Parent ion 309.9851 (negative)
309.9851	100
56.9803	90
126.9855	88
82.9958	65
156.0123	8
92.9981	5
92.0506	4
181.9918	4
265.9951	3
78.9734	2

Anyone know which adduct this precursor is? [M-H]-. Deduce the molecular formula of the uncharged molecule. C12H9NO5S2. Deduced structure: O=C(O)c1ccc(C(=O)NS(=O)(=O)c2ccccc2)s1. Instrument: Orbitrap ID-X, MSn scans merged into one pseudo-MS2. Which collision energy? NCE 20/40/45/60 merged.
